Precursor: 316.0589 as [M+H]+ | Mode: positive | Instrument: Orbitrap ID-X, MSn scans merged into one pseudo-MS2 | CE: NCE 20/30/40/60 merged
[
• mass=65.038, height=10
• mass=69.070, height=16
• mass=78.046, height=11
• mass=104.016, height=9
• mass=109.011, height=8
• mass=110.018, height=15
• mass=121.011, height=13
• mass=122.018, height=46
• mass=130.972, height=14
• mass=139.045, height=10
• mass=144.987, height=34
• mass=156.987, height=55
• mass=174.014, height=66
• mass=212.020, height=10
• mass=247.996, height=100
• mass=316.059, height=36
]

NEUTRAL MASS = 315.0518
CANDIDATE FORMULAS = C14H18ClNOS2 (-0.7 ppm), C13H14ClNO6 (+2.1 ppm), C17H8F3NO2 (+2.9 ppm), C10H16F2NO4PS (+3.3 ppm), C15H5N7O2 (+3.7 ppm); 39 CHNOPSFCl formulas within 5 ppm
FORMULA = C14H18ClNOS2
SMILES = S(CC(=O)N1CCc2sc(Cl)cc2C1)C1CCCC1
